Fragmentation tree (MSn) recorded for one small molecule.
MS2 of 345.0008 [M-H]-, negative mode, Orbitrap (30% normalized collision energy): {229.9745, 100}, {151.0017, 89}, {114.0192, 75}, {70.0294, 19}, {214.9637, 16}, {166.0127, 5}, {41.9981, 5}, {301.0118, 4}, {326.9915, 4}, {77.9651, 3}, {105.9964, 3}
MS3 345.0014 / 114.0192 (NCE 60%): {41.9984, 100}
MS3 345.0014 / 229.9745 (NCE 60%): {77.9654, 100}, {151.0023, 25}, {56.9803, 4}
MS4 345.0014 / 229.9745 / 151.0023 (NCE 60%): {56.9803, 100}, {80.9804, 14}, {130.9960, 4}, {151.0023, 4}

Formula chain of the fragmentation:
C12H10FN2O5S2-, minus C8H6FNO2S2 gives C4H4NO3-
1. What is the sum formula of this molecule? C12H11FN2O5S2
2. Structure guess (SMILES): NC(=O)CC(NS(=O)(=O)c1cc2cc(F)ccc2s1)C(=O)O
